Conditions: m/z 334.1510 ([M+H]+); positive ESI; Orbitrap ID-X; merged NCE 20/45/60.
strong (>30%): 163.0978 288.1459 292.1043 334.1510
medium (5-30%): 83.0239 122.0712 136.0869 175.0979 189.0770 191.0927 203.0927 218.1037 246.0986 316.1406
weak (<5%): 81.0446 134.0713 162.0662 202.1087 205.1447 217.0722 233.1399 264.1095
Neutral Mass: 333.1437
Fragments: 292.1043 C12H14N5O4+, 288.1459 C14H18N5O2+, 246.0986 C11H12N5O2+
Neutral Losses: C3H6 (propene) to 292.1043; CH2O2 (formic acid (or H2O + CO)) to 288.1459; C4H8O2 (C4H8O2) to 246.0986
Formula: C15H19N5O4
Rdbe: 9
Smiles: Cc1c(C)n2c3c(=O)n(CC(=O)O)c(=O)n(C)c3nc2n1C(C)C
